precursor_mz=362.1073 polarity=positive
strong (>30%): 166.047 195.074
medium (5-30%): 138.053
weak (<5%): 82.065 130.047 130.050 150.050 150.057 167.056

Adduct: [M+Na]+. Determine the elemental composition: C16H16F3N3O2. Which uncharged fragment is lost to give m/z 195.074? C9H6NNaO. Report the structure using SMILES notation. NC(=O)C1CN(Cc2cc(-c3ccccc3)on2)CC1C(F)(F)F. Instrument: Bruker timsTOF Pro 2. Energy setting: 40 eV. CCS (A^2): 181.9.
